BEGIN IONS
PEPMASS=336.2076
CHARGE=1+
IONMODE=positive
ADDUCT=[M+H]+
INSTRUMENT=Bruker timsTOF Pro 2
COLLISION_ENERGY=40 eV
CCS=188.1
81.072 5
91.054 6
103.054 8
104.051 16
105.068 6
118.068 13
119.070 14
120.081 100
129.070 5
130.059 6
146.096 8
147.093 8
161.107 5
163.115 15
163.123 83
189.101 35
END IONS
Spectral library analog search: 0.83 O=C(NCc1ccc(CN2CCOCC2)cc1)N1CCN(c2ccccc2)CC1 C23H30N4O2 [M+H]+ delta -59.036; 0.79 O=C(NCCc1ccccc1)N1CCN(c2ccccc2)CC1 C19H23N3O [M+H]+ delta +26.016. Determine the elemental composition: C21H25N3O. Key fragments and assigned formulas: 189.101 C11H13N2O+; 163.123 C10H15N2+; 120.081 C8H10N+. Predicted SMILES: O=C(NCC1(c2ccccc2)CC1)N1CCN(c2ccccc2)CC1. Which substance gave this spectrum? 4-phenyl-N-[(1-phenylcyclopropyl)methyl]piperazine-1-carboxamide.
